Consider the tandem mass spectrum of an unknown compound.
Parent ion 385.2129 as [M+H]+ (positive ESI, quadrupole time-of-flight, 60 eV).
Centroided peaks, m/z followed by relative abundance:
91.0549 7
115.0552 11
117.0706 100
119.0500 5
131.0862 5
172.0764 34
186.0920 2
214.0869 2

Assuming [M+H]+, what neutral mass results? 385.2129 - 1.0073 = 384.2056 Da.
There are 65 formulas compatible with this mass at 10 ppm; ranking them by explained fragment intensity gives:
C22H28N2O4 +1.9 ppm, 100%
C16H29N6O3P +4.5 ppm, 100%
C20H25FN6O -4.6 ppm, 100%
Parsimony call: C22H28N2O4 (+1.9 ppm, RDBE 10) beats C16H29N6O3P, which covers the fragments equally but needs more heteroatom kinds.
Which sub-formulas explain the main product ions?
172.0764 C11H10NO+, loss of C11H19NO3
91.0549 C7H7+, loss of C15H22N2O4
Structural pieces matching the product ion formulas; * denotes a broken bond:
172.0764 *Cc1ncc(-c2ccc(C)cc2)o1
91.0549 *c1ccc(C)cc1
Verdict: c1cc(C)ccc1-c1cnc(CCC(=O)N2CC(C)OC3(CCOCC3)C2)o1 (formula C22H28N2O4).
